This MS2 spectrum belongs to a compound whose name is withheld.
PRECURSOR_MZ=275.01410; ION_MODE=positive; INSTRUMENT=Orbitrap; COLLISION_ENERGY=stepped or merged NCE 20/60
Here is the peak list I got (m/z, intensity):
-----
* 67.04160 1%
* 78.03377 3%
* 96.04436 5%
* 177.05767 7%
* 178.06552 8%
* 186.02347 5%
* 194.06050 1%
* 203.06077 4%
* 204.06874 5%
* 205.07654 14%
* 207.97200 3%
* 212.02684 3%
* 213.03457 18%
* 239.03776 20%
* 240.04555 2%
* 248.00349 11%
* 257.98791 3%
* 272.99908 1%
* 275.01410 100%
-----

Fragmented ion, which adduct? [M+H]+. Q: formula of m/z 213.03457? C13H8ClN+. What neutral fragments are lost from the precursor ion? CHN (hydrogen cyanide) to 248.00349, ClH (hydrogen chloride) to 239.03776. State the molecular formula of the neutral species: C14H8Cl2N2. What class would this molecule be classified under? Benzenoids > Benzene and substituted derivatives > Halobenzenes. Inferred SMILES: N#CC(=Cc1cc(Cl)cc(Cl)c1)c1cccnc1.
